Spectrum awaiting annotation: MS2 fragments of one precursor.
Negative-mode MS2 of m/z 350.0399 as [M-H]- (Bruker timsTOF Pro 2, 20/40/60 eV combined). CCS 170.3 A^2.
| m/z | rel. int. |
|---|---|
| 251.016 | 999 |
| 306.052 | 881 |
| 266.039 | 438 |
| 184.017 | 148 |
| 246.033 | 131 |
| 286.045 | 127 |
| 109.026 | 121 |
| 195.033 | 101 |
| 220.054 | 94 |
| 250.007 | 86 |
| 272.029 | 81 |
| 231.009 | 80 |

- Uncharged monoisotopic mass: 351.0485
- Label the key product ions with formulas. 306.052 C13H12ClF3NO2-; 286.045 C13H11ClF2NO2-; 266.039 C13H10ClFNO2-; 246.033 C13H9ClNO2-; 184.017 C8H7ClNO2-
- Ion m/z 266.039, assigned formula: C13H10ClFNO2-
- Which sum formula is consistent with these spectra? C14H13ClF3NO4
- Double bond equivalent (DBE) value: 7
- Which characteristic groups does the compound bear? carboxylic acid, amide, methoxy, benzene ring, pyrrolidine, trifluoromethyl, aryl chloride
- Translate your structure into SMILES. COc1cc(C(=O)N2CCC(C(=O)O)(C(F)(F)F)C2)ccc1Cl
